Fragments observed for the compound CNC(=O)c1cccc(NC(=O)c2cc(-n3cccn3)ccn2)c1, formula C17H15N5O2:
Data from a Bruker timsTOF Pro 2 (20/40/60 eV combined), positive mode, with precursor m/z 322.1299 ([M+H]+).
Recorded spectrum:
(322.130 19) [C17H16N5O2+], (304.119 15) [C17H14N5O+], (291.088 76) [C16H11N4O2+], (263.092 3) [C15H11N4O+], (236.082 7) [C14H10N3O+], (235.098 3) [C14H11N4+], (181.098 6), (181.076 3) [C12H9N2+], (172.051 6) [C9H6N3O+], (148.076 3), (144.056 100) [C8H6N3+], (133.076 39) [C8H9N2+], (123.056 2) [C6H7N2O+], (118.053 8) [C7H6N2+], (117.045 8) [C7H5N2+], (106.065 5) [C7H8N+], (92.050 3) [C6H6N+], (90.034 4) [C6H4N+], (76.018 26) [C5H2N+], (69.045 11) [C3H5N2+]
Collision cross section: 178.2
